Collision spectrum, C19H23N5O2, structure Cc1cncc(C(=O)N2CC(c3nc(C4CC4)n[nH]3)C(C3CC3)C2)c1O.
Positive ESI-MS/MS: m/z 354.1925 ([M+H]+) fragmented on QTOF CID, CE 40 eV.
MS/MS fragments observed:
110.0714 ... 111
110.0970 ... 73
136.0398 ... 473
148.0877 ... 73
190.1345 ... 824
219.1611 ... 1000
